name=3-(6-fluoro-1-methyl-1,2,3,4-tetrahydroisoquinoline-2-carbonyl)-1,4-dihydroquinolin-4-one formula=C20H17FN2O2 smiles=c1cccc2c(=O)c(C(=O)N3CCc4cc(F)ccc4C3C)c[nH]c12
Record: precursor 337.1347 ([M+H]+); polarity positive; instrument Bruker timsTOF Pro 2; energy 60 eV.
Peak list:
```
mz = 89.0396 | intensity = 0.234
mz = 109.0457 | intensity = 0.287
mz = 116.0503 | intensity = 1.000
mz = 128.0501 | intensity = 0.194
mz = 144.0453 | intensity = 0.571
mz = 149.0770 | intensity = 0.200
mz = 172.0401 | intensity = 0.865
```
CCS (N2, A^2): 179.4
